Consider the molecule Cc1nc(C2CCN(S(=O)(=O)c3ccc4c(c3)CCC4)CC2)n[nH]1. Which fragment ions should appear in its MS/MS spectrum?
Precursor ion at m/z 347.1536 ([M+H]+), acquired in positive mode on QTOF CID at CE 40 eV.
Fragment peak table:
Abundant, > 30 % | 110.072 / 117.070 / 138.090 / 151.098 / 165.114
Less abundant, 5–30 % | 82.066 / 84.056 / 115.055 / 124.087 / 145.077 / 181.032 / 347.155
CCS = 184.2
